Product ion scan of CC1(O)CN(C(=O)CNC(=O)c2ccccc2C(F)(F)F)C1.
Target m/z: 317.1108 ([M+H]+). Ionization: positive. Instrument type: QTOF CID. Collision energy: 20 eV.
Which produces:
peak_mz	Rel. Int. %
70.0664	6
88.0767	100
128.0716	6
173.0218	54
202.0479	19
230.0432	22
299.1002	4
317.1107	3
CCS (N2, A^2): 167.3
